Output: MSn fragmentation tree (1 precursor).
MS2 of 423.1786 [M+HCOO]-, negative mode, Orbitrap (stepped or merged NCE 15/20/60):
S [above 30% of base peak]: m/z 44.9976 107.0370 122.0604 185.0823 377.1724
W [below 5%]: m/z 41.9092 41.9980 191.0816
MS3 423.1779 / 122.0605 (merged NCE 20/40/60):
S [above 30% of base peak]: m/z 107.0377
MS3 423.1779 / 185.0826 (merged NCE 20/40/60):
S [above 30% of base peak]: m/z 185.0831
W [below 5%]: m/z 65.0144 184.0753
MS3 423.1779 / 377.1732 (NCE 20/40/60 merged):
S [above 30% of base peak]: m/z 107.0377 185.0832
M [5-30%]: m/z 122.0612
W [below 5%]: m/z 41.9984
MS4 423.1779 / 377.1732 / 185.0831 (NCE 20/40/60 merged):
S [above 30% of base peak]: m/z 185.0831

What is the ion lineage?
C21H23N6O4-, minus C14H15N5O3 gives C7H8NO-
C21H23N6O4-, minus CH2O2 gives C20H21N6O2-, minus C10H12N2O2 gives C10H9N4-
FORMULA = C20H22N6O2
SMILES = COc1ccccc1NC(=O)NCCn1nc(-c2cnccn2)cc1C1CC1
